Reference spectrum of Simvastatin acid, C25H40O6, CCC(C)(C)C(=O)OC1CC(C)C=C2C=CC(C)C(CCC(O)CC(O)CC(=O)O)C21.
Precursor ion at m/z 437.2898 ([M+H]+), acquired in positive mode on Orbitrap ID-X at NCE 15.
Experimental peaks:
mass=141.055 | h=50 | assignment=C7H9O3+
mass=143.070 | h=98 | assignment=C7H11O3+
mass=145.101 | h=31 | assignment=C11H13+
mass=159.065 | h=37 | assignment=C7H11O4+
mass=159.117 | h=127 | assignment=C12H15+
mass=173.133 | h=473 | assignment=C13H17+
mass=175.148 | h=113 | assignment=C13H19+
mass=199.148 | h=1000 | assignment=C15H19+
mass=201.164 | h=458 | assignment=C15H21+
mass=215.180 | h=283 | assignment=C16H23+
mass=223.148 | h=48 | assignment=C17H19+
mass=225.164 | h=435 | assignment=C17H21+
mass=239.179 | h=91 | assignment=C18H23+
mass=243.174 | h=430 | assignment=C17H23O+
mass=249.164 | h=167 | assignment=C19H21+
mass=267.174 | h=362 | assignment=C19H23O+
mass=285.185 | h=965 | assignment=C19H25O2+
mass=303.195 | h=893 | assignment=C19H27O3+
mass=321.206 | h=124 | assignment=C19H29O4+
